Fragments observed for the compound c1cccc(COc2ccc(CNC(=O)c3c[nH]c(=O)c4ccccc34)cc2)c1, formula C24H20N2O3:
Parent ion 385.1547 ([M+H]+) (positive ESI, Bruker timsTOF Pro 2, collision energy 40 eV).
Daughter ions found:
91.0548;1000 = C7H7+
107.0498;21 = C7H7O+
122.0602;65 = C7H8NO+
146.0604;39 = C9H8NO+
172.0399;214 = C10H6NO2+
236.1081;67
CCS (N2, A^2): 179.8
